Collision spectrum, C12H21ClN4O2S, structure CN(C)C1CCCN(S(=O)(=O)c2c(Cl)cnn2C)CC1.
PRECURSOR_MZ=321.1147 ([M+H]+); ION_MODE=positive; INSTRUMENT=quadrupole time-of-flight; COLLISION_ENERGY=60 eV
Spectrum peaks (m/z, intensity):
73.979 50
80.037 100 C4H4N2+
82.065 8 C5H8N+
87.995 31
88.979 18
115.006 23 C4H4ClN2+
131.001 51
178.968 52 C4H4ClN2O2S+
